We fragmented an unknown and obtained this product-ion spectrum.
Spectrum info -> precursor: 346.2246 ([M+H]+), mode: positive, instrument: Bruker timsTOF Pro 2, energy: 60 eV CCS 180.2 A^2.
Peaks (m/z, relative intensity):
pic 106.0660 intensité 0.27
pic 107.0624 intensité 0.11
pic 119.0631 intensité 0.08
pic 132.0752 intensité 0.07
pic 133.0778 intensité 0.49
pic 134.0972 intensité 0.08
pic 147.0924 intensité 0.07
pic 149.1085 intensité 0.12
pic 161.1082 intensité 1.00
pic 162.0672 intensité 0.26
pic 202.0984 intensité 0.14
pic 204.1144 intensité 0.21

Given [M+H]+, one obtains M = 346.2246 - 1.0073 = 345.2173 Da.
Mass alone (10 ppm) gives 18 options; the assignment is C18H27N5O2, error +2.5 ppm, RDBE 8.
Peak-by-peak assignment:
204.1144 C11H14N3O+, loss of C7H14N2O
202.0984 C11H12N3O+, loss of C7H16N2O
162.0672 C8H8N3O+, loss of C10H20N2O
161.1082 C10H13N2+, loss of C8H15N3O2
149.1085 C9H13N2+, loss of C9H15N3O2
133.0778 C8H9N2+, loss of C10H19N3O2
119.0631 C7H7N2+, loss of C11H21N3O2
107.0624 C6H7N2+, loss of C12H21N3O2
106.0660 C7H8N+, loss of C11H20N4O2
Assigned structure C1CC(NC(=O)NCc2ccc(N3CCCC3)nc2)CCN1C(C)=O; molecular formula C18H27N5O2.
